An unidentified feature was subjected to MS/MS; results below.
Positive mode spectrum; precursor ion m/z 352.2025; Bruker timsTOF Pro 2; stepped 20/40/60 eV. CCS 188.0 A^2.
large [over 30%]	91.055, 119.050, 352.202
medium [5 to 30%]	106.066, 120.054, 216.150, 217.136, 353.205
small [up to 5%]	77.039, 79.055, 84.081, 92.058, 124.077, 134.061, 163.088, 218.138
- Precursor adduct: [M+H]+
- Chemical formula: C21H25N3O2
- Molecular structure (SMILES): CCc1ccnc(C(=O)N2CCC(NC(=O)c3ccccc3C)CC2)c1
